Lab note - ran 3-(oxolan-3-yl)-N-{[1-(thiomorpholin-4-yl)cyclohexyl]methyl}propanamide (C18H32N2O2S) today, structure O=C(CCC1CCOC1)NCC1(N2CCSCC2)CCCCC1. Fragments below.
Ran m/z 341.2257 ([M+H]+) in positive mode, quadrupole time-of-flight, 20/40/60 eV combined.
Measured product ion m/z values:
strong (>30%): 83.049 [C5H7O+] 95.086 [C7H11+] 104.053 [C4H10NS+] 238.181 [C14H24NO2+] 341.226 [C18H33N2O2S+]
medium (5-30%): 81.070 [C6H9+] 112.113 [C7H14N+] 127.076 [C7H11O2+]
CCS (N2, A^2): 178.8
